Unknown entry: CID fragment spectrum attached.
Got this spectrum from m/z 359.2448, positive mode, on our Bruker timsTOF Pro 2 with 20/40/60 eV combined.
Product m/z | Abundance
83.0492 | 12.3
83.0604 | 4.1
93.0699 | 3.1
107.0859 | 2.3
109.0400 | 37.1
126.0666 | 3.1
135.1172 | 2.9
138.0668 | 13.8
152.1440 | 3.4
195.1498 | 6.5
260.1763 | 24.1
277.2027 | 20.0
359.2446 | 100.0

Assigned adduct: [M+H]+. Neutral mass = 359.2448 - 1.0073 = 358.2375 Da.
Candidates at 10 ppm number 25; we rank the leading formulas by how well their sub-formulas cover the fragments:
C20H30N4O2 +1.8 ppm, 100%
C13H27FN10O +6.1 ppm, 100%
C17H31FN4O3 -1.4 ppm, 67%
C17H34N4O2S -7.6 ppm, 67%
Candidate C20H30N4O2 preferred (+1.8 ppm, RDBE 8); candidates such as C13H27FN10O achieve the same coverage only with more heteroatom kinds.
Product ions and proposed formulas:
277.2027 C15H25N4O+, loss of C5H6O
260.1763 C15H22N3O+, loss of C5H9NO
195.1498 C11H19N2O+, loss of C9H12N2O
152.1440 C10H18N+, loss of C10H13N3O2
138.0668 C6H8N3O+, loss of C14H23NO
109.0400 C5H5N2O+, loss of C15H26N2O
93.0699 C7H9+, loss of C13H22N4O2
83.0604 C4H7N2+, loss of C16H24N2O2
83.0492 C5H7O+, loss of C15H24N4O
Observed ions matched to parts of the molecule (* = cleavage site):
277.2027 *NCC1CCCC12CCN(C(=O)c1nccn1C)CC2
260.1763 *CC1CCCC12CCN(C(=O)c1nccn1C)CC2
152.1440 *CC1CCCC12CCN(*)CC2
109.0400 *C(=O)c1nccn1C
Best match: CC1CC1C(=O)NCC1CCCC12CCN(C(=O)c1nccn1C)CC2 [C20H30N4O2]
